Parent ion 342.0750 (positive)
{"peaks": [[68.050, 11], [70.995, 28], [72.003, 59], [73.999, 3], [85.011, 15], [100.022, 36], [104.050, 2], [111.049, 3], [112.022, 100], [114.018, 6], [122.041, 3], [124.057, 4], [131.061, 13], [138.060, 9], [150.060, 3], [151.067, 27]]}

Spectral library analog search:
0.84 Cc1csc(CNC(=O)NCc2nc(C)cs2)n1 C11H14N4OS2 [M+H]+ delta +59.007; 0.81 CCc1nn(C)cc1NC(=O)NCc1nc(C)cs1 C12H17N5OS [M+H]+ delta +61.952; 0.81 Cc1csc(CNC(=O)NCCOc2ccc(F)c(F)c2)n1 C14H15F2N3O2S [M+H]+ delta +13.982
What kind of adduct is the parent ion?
[M+H]+
So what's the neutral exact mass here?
341.0668
Top-ranked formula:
C14H16FN3O2S2
Determine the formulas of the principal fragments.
151.067 C8H8FN2+, 124.057 C7H7FN+
Enter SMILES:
Cc1csc(CNc2ccc(F)c(N3CCCS3(=O)=O)c2)n1
Instrument:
Bruker timsTOF Pro 2
CE:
60 eV
Collision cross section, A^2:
166.3
